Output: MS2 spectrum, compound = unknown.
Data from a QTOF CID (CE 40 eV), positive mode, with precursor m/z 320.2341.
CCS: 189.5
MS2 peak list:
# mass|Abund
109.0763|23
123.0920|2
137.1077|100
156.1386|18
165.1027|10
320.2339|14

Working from [M+H]+: M = 320.2341 - 1.0073 = 319.2268 Da.
Candidates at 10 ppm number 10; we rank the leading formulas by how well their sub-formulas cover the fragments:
C18H29N3O2 +2.7 ppm, 100%
C11H26FN9O +7.5 ppm, 94%
C11H29N9S +0.5 ppm, 82%
C13H27F2N7 -8.7 ppm, 82%
best_formula=C18H29N3O2 ppm_error=+2.7 rdbe=6
Annotated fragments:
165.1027 C9H13N2O+, loss of C9H17NO
156.1386 C9H18NO+, loss of C9H12N2O
137.1077 C8H13N2+, loss of C10H17NO2
109.0763 C6H9N2+, loss of C12H21NO2
The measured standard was 2-(1-ethyl-3,5-dimethyl-1H-pyrazol-4-yl)-1-[3-(oxan-4-yl)pyrrolidin-1-yl]ethan-1-one (C18H29N3O2), SMILES Cc1c(CC(=O)N2CCC(C3CCOCC3)C2)c(C)nn1CC.
